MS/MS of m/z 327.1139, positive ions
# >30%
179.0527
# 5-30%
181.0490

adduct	[M+Na]+
formula	C16H20N2O2S
fragments	179.0527 C10H11OS+
smiles	Cc1cc(CN(C)C(=O)c2cc3c(s2)CCCCC3)no1
instrument	Bruker timsTOF Pro 2
collision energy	40 eV
ccs	185.4
